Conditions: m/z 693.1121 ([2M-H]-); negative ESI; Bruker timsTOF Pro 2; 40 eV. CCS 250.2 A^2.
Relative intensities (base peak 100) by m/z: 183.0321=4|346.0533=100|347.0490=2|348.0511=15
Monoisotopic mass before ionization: 347.0608. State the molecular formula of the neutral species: C15H14ClN5OS. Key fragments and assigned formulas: 346.0533 C15H13ClN5OS-. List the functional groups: amide, aniline nitrogen, benzene ring, thiophene, aryl chloride. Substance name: 2-chloro-N-methyl-4-({[3-(thiophen-2-yl)-1H-1,2,4-triazol-5-yl]methyl}amino)benzamide. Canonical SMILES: CNC(=O)c1ccc(NCc2nc(-c3cccs3)n[nH]2)cc1Cl.
